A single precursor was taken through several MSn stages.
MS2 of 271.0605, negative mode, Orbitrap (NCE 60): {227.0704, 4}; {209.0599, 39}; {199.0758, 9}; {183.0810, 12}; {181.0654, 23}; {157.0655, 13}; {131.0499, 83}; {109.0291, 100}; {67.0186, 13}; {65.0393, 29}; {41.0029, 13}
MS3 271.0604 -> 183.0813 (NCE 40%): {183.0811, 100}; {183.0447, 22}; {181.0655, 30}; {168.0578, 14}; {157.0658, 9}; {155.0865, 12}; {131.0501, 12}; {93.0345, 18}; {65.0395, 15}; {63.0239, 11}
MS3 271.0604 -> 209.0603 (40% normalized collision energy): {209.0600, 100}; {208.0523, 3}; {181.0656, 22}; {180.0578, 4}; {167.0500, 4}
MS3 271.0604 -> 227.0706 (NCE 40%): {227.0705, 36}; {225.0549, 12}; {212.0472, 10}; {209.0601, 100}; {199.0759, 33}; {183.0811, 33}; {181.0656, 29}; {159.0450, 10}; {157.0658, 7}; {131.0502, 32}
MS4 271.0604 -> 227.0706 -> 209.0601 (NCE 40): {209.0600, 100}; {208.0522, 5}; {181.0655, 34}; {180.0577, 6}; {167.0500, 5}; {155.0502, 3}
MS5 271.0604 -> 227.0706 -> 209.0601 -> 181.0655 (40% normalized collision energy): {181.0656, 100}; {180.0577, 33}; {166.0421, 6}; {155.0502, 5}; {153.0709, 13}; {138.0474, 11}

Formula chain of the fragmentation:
C15H11O5- -(C2O4)-> C13H11O-
C15H11O5- -(CH2O3)-> C14H9O2-
C15H11O5- -(CO2)-> C14H11O3- -(H2O)-> C14H9O2- -(CO)-> C13H9O-
{"adduct": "[M-H]-", "formula": "C15H12O5", "smiles": "Cc1cc(O)c2c(c1)C(=O)OC2c1c(O)cccc1O", "name": "3-(2,6-dihydroxyphenyl)-4-hydroxy-6-methyl-3H-2-benzofuran-1-one"}
